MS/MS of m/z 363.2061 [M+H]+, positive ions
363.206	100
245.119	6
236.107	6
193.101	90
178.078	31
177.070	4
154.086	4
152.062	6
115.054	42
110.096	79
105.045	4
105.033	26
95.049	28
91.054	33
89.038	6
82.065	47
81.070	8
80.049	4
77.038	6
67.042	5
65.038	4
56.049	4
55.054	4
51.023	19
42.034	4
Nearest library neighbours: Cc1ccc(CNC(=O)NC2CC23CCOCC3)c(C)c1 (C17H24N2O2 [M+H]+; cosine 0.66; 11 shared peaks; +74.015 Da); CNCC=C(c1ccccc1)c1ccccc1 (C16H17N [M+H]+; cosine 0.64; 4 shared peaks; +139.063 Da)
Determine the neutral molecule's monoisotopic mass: 362.1994
Candidate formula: C23H26N2O2
Which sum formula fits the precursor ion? C23H27N2O2+
Which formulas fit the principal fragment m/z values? 193.101 C15H13+; 115.054 C9H7+; 110.096 C7H12N+; 91.054 C7H7+; 82.065 C5H8N+
Which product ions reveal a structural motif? 91.054 = benzyl/tropylium; 77.038 = phenyl
Ontology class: Tetrahydroisoquinolines / 1-phenyltetrahydroisoquinolines
Common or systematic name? Solifenacin
Report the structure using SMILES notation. O=C(OC1CN2CCC1CC2)N1CCc2ccccc2C1c1ccccc1
MS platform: Orbitrap ID-X, MSn scans merged into one pseudo-MS2
Which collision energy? stepped or merged NCE 20/40/45/60
